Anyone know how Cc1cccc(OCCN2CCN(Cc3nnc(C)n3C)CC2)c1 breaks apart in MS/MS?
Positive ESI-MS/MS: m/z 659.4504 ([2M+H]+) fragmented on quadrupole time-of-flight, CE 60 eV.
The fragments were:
```
98.0853|0.067
99.0916|0.035
101.1085|0.064
110.0809|0.025
125.1099|0.040
126.1155|0.048
133.0628|0.020
233.1650|1.000
234.1629|0.027
330.2320|0.025
```
